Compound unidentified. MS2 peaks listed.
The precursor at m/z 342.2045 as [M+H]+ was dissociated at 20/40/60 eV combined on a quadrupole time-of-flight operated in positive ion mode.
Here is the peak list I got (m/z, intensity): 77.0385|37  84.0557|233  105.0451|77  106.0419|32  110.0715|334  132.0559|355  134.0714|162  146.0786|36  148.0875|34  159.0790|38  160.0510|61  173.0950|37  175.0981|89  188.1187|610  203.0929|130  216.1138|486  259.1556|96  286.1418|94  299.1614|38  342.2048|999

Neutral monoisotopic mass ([M+H]+): 342.2045 - 1.0073 = 341.1972 Da
Exam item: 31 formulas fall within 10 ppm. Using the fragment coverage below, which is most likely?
C14H24FN7O2 -1.0 ppm, 70%
C17H23N7O +2.4 ppm, 100%
C14H27N7OS -7.5 ppm, 70%
C17H23N7O (+2.4 ppm, RDBE 10) gives the best fit to the product ions.
Peak-by-peak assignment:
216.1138 C12H14N3O+, loss of C5H10N4
203.0929 C10H11N4O+, loss of C7H13N3
188.1187 C11H14N3+, loss of C6H10N4O
134.0714 C7H8N3+, loss of C10H16N4O
132.0559 C7H6N3+, loss of C10H18N4O
110.0715 C5H8N3+, loss of C12H16N4O
84.0557 C3H6N3+, loss of C14H18N4O
Everything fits 1-(butan-2-yl)-6-methyl-N-[1-(4-methyl-4H-1,2,4-triazol-3-yl)ethyl]-1H-pyrazolo[3,4-b]pyridine-4-carboxamide, C17H23N7O, SMILES CCC(C)n1ncc2c(C(=O)NC(C)c3nncn3C)cc(C)nc21.
